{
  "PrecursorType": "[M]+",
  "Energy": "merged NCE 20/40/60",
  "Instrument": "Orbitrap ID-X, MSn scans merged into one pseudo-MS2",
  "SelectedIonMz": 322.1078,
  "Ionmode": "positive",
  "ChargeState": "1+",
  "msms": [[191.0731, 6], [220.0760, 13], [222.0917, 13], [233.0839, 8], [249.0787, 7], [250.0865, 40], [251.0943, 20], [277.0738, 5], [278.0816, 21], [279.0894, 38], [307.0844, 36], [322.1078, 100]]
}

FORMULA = C19H16NO4+
NP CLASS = Alkaloids / Tyrosine alkaloids / Protoberberine alkaloids
SMILES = COc1cc2c(cc1O)CC[n+]1cc3c4c(ccc3cc1-2)OCO4
NAME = Groenlandicine
MAIN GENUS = Coptis
